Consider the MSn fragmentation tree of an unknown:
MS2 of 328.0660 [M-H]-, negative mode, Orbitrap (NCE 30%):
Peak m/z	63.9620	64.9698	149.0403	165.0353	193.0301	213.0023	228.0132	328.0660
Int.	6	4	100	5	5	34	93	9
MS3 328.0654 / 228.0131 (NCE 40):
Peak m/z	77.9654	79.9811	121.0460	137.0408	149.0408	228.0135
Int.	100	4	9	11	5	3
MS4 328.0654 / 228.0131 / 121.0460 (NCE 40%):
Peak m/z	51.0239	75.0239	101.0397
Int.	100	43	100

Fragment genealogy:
C14H15FNO5S-, minus C5H8O2 gives C9H7FNO3S-, minus CHNO3S gives C8H6F-
Identify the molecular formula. C14H16FNO5S
2D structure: Cc1c(S(=O)(=O)NC(C(=O)O)C(C)C)oc2ccc(F)cc12
Give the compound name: (2R)-2-(5-fluoro-3-methyl-1-benzofuran-2-sulfonamido)-3-methylbutanoic acid
